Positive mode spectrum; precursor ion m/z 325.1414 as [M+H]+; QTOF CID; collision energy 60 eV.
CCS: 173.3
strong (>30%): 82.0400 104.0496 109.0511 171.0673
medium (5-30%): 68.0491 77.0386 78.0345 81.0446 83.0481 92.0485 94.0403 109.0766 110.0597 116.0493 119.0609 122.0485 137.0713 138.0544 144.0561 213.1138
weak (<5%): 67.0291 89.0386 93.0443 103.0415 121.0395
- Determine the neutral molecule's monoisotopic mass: 324.1335
- Precursor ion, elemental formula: C16H17N6O2+
- Key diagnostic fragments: 77.0386 = phenyl
- What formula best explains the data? C16H16N6O2
- RDB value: 12
- Groups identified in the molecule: benzene ring; imidazole; pyrimidine
- Structure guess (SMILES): CCCn1c2c(=O)[nH]c(=O)n(C)c2n2c(-c3ccccc3)nnc12
- Structure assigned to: 5-methyl-3-phenyl-9-propyl-5H,6H,7H,8H,9H-[1,2,4]triazolo[3,4-h]purine-6,8-dione
